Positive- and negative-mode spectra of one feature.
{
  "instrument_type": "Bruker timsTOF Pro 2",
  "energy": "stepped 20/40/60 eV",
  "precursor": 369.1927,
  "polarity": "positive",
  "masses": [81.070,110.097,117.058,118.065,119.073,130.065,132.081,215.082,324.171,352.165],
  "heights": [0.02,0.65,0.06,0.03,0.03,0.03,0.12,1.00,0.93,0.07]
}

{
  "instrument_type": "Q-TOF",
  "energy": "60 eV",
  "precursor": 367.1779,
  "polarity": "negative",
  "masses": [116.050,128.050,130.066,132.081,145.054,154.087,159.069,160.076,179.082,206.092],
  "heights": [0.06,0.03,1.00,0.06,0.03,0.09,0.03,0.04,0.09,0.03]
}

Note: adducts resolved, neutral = 368.1854 from 369.1927 as [M+H]+, 368.1852 from 367.1779 as [M-H]-.
FORMULA: C20H24N4O3
FRAGMENTS: from the [M-H]- precursor, 206.092 C10H12N3O2-; 179.082 C9H11N2O2-; 116.050 C8H6N-
SMILES: CCc1ccccc1-n1cc(O)c(C(=O)N2CC3CCCC3C2C(N)=O)n1
NAME: 2-[1-(2-ethylphenyl)-4-hydroxy-1H-pyrazole-3-carbonyl]-octahydrocyclopenta[c]pyrrole-1-carboxamide
